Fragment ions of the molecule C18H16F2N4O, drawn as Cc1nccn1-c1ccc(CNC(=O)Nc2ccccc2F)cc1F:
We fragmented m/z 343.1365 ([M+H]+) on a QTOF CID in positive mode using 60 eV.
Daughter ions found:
81.0449   16
101.0388   6
107.0294   3
108.0372   3
109.0448   7
121.0451   2
122.0529   6
128.0496   17
134.0407   3
135.0477   6
136.0560   7
148.0561   100
175.0674   7
176.0737   5
177.0821   4
189.0831   2
190.0906   86
206.1092   10
232.0887   29
CCS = 187.4
